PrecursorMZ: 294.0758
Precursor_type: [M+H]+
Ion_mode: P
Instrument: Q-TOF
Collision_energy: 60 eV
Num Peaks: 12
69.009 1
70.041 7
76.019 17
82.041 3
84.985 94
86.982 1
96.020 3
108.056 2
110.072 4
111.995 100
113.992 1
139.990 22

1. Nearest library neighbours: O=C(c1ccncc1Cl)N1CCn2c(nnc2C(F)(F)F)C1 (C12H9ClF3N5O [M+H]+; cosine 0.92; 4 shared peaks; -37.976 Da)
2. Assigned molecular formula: C12H12ClN5O2
3. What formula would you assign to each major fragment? 139.990 C6H3ClNO+, 111.995 C5H3ClN+, 110.072 C5H8N3+, 96.020 C3H2N3O+, 76.019 C5H2N+, 70.041 C2H4N3+
4. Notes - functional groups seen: amide, pyridine, aryl chloride
5. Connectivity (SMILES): n1ccc(C(=O)NC2CCOC2c2ncn[nH]2)c(Cl)c1
